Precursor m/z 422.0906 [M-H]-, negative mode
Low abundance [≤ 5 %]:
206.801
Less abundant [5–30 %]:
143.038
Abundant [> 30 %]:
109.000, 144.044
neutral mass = 423.0977
formula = C18H16F3N5O2S
precursor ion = C18H15F3N5O2S-
fragments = 144.044 C9H6NO-
smiles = O=C(c1c[nH]c(=O)c2ccccc12)N1CCCN(c2nnc(C(F)(F)F)s2)CC1
instrument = Bruker timsTOF Pro 2
collision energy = 60 eV
ccs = 216.2
